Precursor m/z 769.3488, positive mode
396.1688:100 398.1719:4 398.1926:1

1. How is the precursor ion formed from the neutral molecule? [2M+Na]+
2. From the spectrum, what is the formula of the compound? C23H23N3O2
3. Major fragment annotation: 396.1688 C23H23N3NaO2+
4. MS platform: Bruker timsTOF Pro 2
5. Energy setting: 60 eV
6. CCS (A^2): 286.1
